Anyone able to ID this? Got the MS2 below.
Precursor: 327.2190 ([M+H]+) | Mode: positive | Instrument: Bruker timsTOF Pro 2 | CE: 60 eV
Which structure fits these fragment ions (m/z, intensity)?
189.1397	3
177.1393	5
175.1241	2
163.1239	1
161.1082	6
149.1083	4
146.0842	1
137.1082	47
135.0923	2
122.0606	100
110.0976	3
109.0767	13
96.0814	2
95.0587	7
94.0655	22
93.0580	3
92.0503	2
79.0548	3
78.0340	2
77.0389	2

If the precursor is [M+H]+, then M = 327.2190 - 1.0073 = 326.2117 Da.
Mass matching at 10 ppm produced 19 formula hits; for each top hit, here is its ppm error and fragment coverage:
C16H27FN4O2 -0.2 ppm, 95%
C17H31N2O2P -1.8 ppm, 95%
C19H26N4O +3.3 ppm, 95%
C16H30N4OS -7.1 ppm, 95%
Fragment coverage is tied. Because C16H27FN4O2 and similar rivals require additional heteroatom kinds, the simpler C19H26N4O is chosen (+3.3 ppm; RDBE 9).
Key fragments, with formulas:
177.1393 C11H17N2+, loss of C8H10N2O
161.1082 C10H13N2+, loss of C9H14N2O
149.1083 C9H13N2+, loss of C10H14N2O
137.1082 C8H13N2+, loss of C11H14N2O
122.0606 C7H8NO+, loss of C12H19N3
109.0767 C6H9N2+, loss of C13H18N2O
94.0655 C6H8N+, loss of C13H19N3O
93.0580 C6H7N+, loss of C13H20N3O
Here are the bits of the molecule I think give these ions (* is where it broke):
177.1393 *CCC(*)c1nc2c(n1C)CCCC2
149.1083 *C(*)c1nc2c(n1C)CCCC2
137.1082 *c1nc2c(n1C)CCCC2
122.0606 *Cc1ccc(OC)nc1
Confirmed: COc1ccc(CN2CCCC2c2nc3c(n2C)CCCC3)cn1 (C19H26N4O).
